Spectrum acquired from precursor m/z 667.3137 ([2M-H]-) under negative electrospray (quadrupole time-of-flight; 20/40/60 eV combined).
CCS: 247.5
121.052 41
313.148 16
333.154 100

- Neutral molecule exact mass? 334.1605
- Molecular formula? C17H20F2N4O
- Ion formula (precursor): C34H39F4N8O2-
- Write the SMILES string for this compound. O=C(CCc1nnc[nH]1)NC1(c2ccc(F)cc2F)CCCCC1
